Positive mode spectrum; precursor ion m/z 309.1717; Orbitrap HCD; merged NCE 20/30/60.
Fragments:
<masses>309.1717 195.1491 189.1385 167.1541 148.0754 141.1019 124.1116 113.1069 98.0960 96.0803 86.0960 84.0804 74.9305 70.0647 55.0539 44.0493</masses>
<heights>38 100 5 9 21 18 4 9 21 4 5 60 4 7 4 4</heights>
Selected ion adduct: [M+H]+. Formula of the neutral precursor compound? C15H21FN4O2. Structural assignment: O=C1NCCCCC1N1CCC(Oc2ncc(F)cn2)CC1.
